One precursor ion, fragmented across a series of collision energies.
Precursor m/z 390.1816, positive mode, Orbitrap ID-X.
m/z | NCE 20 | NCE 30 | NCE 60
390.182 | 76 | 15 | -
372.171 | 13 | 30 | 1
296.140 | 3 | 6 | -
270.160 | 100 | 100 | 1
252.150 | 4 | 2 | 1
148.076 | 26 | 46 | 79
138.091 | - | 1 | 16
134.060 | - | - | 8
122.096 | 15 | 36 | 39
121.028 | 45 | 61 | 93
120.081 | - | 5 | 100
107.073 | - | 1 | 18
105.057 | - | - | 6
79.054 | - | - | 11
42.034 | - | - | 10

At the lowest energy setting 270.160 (C16H20N3O+) is the base peak; at the highest, 120.081 (C8H10N+) is.
ADDUCT	[M+H]+
FRAGMENTS	372.171 C23H22N3O2+; 270.160 C16H20N3O+; 148.076 C9H10NO+; 122.096 C8H12N+; 121.028 C7H5O2+; 120.081 C8H10N+; 107.073 C7H9N+; 79.054 C6H7+
FORMULA	C23H23N3O3
SMILES	Cc1ccc(NC(=O)c2cccc(N(C)C)c2)cc1NC(=O)c1ccc(O)cc1
